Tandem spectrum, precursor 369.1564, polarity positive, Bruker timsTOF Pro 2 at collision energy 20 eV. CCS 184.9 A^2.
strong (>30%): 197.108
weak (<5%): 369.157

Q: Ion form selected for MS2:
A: [M+H]+
Q: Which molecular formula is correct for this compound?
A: C19H20N4O4
Q: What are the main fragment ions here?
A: 197.108 C13H13N2+
Q: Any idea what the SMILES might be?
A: C(CC(=O)OCc1nn(-c2ccccc2)c2c1CCC2)C1NC(=O)NC1=O
Q: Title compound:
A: {1-phenyl-1H,4H,5H,6H-cyclopenta[c]pyrazol-3-yl}methyl 3-(2,5-dioxoimidazolidin-4-yl)propanoate
